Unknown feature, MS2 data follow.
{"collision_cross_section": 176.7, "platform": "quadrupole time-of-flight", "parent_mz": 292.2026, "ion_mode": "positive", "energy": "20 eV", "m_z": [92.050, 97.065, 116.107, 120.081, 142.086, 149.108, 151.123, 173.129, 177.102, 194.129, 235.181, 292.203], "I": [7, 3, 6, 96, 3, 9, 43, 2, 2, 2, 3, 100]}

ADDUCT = [M+H]+
NEUTRAL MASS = 291.1947
PRECURSOR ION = C16H26N3O2+
FRAGMENTS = 151.123 C9H15N2+, 149.108 C9H13N2+, 120.081 C8H10N+, 116.107 C6H14NO+, 97.065 C6H9O+, 92.050 C6H6N+
FORMULA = C16H25N3O2
RDBE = 6
GROUPS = urea, pyridine
SMILES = c1(C(CC)N(C)C(=O)NCCC2CCCO2)ccncc1
